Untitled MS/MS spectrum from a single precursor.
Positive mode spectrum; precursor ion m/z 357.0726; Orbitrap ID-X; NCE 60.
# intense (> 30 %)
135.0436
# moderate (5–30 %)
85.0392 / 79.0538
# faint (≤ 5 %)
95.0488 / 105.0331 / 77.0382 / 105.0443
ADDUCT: [M+H]+
FORMULA: C18H16N2O2S2
SMILES: c1nc(SCc2ccc3c(c2)OCO3)c2c3c(sc2n1)CCCC3
